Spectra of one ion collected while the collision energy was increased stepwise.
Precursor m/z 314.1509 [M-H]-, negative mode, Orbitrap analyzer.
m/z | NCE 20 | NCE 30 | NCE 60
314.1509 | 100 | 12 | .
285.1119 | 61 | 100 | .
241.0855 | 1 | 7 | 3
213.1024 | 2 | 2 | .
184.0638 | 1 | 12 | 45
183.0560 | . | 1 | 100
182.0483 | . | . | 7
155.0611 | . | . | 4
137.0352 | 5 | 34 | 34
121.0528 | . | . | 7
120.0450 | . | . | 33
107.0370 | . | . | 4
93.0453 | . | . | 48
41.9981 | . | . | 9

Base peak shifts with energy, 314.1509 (C17H20N3O3-) first, then 183.0560 (C11H7N2O-) at the top of the ramp.
FORMULA	C17H21N3O3
SMILES	CCOc1ccc(Nc2ncccc2C(=O)NCC(C)O)cc1
